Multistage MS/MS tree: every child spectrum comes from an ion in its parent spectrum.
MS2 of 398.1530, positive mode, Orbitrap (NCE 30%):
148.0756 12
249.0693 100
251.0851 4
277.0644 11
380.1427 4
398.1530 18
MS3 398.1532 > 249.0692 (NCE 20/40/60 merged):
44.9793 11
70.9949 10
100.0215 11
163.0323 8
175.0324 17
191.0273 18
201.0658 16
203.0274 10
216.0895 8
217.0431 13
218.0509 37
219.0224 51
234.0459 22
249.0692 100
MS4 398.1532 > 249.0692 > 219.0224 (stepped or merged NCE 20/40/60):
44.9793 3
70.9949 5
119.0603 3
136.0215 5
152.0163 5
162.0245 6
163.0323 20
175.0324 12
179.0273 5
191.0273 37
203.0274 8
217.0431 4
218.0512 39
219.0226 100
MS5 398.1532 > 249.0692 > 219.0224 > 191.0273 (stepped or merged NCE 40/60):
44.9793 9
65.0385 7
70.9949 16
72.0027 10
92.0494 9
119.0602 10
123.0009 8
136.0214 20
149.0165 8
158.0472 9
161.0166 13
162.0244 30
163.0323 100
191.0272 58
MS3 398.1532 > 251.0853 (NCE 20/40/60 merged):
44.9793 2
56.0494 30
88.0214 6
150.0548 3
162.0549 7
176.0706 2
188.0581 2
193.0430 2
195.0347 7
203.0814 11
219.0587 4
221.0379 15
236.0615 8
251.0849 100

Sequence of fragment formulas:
C21H24N3O3S+ -(C9H11NO)-> C12H13N2O2S+ -(C2H6)-> C10H7N2O2S+ -(CO)-> C9H7N2OS+
Q: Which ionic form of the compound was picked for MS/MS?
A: [M+H]+
Q: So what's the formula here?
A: C21H23N3O3S
Q: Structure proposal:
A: COc1ccc(OC)c(Nc2nc(CC(=O)Nc3cccc(C)c3C)cs2)c1
